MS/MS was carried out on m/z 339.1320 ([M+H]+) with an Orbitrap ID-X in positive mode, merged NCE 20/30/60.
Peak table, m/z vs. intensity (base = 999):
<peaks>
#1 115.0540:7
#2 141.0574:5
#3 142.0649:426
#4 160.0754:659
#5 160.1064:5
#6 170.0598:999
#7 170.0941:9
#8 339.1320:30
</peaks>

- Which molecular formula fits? C17H17F3N2O2
- What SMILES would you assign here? O=C(Cc1cccc2cccnc12)N1CCC(O)(C(F)(F)F)CC1
- Molecule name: 1-[4-hydroxy-4-(trifluoromethyl)piperidin-1-yl]-2-(quinolin-8-yl)ethan-1-one
